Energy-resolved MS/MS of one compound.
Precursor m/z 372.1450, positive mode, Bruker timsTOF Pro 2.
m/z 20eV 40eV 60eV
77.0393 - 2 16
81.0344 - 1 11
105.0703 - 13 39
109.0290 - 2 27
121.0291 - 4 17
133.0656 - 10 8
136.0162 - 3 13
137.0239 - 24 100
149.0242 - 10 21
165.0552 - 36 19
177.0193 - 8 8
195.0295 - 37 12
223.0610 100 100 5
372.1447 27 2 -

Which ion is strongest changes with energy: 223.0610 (C11H11O5+) at the low end, 137.0239 (C7H5O3+) at the high end.
Which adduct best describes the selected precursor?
[M+H]+
Assign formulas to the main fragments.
223.0610 C11H11O5+; 195.0295 C9H7O5+; 165.0552 C9H9O3+; 149.0242 C8H5O3+; 137.0239 C7H5O3+; 133.0656 C9H9O+; 121.0291 C7H5O2+; 105.0703 C8H9+
Which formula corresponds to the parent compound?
C20H21NO6
In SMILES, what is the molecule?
O=C(O)COc1ccc(C(=O)NC2COc3ccccc3C2)cc1OCC
